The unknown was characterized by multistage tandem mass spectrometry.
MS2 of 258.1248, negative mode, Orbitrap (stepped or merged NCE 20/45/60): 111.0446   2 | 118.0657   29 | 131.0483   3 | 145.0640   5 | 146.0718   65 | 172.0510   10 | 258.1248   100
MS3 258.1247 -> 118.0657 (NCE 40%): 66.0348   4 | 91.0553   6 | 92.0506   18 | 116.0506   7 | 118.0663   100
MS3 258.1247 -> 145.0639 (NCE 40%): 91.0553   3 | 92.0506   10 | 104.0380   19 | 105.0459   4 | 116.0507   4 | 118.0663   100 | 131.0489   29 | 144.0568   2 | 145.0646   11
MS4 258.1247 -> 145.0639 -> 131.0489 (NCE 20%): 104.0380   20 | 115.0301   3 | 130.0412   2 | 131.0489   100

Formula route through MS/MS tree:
C14H16N3O2- -(C6H9O2)-> C8H7N3- -(CH2)-> C7H5N3-
{"adduct": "[M-H]-", "formula": "C14H17N3O2", "name": "N-(3-methyl-1H-indazol-6-yl)oxane-4-carboxamide", "smiles": "Cc1[nH]nc2cc(NC(=O)C3CCOCC3)ccc12"}
